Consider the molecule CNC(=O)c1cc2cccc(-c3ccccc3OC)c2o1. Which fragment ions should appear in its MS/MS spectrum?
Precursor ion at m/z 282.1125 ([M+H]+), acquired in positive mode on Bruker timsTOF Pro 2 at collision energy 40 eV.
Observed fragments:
ABUNDANT, above 30% of base peak at m/z 152.062 165.070 [C13H9+] 167.086 [C13H11+] 177.070 [C14H9+] 180.058 [C13H8O+] 181.065 [C13H9O+] 182.073 [C13H10O+] 194.073 [C14H10O+] 195.081 [C14H11O+] 210.092 [C14H12NO+] 221.060 [C15H9O2+].
LESS ABUNDANT, 5-30% at m/z 154.078 193.065 [C14H9O+] 197.097 [C14H13O+] 205.065 [C15H9O+] 208.052 [C14H8O2+] 210.067 [C14H10O2+] 222.066 [C15H10O2+] 223.075 [C15H11O2+] 251.071 [C16H11O3+].
